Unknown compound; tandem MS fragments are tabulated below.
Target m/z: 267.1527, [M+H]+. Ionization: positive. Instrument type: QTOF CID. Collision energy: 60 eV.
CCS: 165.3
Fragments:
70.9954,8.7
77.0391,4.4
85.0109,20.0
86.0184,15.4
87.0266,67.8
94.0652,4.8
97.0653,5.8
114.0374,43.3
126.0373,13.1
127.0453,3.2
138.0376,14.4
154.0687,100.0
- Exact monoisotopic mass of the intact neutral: 266.1453
- Key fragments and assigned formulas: 154.0687 C8H12NS+; 138.0376 C7H8NS+; 114.0374 C5H8NS+; 97.0653 C6H9O+; 94.0652 C6H8N+; 77.0391 C6H5+
- Which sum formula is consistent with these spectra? C14H22N2OS
- RDB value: 5
- Which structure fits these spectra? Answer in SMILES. c1(C)nc(C(C)(C)NC(=O)C2CC2(C)C)sc1C
- Identified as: (1S)-N-[2-(4,5-dimethyl-1,3-thiazol-2-yl)propan-2-yl]-2,2-dimethylcyclopropane-1-carboxamide
